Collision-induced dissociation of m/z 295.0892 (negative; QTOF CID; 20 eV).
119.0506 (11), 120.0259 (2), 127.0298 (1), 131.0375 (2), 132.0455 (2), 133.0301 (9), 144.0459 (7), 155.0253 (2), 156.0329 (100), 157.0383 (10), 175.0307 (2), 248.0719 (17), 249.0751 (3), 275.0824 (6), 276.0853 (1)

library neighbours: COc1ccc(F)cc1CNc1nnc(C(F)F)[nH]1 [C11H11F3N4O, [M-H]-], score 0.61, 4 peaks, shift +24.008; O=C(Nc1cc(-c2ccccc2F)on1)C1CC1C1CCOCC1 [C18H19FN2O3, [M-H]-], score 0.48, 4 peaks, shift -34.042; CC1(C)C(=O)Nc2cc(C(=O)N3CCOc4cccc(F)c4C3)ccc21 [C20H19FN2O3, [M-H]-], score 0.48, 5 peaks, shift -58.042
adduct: [M-H]-
neutral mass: 296.0961
formula: C17H13FN2O2
smiles: N#Cc1ccc(CNC(=O)C2COc3ccccc32)c(F)c1
